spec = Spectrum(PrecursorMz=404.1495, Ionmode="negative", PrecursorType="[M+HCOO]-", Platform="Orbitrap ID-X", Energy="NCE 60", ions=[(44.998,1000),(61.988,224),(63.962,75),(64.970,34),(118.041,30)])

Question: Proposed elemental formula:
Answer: C15H25N3O5S
